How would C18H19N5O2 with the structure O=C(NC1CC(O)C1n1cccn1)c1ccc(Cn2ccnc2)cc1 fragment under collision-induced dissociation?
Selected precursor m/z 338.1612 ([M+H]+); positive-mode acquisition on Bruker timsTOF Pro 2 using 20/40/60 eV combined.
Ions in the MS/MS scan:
Peak;m/z;rel_int
1;338.1618;100
2;270.1245;6
3;252.1140;7
4;202.0873;6
5;185.0721;9
6;174.0922;4
7;161.0839;4
8;159.0457;19
9;156.0819;6
10;132.0817;48
11;118.0433;8
12;105.0706;67
13;103.0550;8
14;90.0468;5
15;77.0391;4
CCS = 194.3
